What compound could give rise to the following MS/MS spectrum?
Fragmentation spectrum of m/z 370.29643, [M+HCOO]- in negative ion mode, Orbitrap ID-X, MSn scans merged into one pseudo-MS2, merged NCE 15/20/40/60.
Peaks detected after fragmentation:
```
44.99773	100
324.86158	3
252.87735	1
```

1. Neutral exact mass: 325.2981
2. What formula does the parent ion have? C21H40NO4-
3. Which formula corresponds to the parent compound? C20H39NO2
4. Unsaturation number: 2
5. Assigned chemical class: Organic nitrogen compounds > Organonitrogen compounds > Amines
6. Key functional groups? amide; alcohol; long alkyl chain
7. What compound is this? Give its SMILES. CCCCCCCCC=CCCCCCCCC(=O)NCCO
8. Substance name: n-oleoylethanolamine
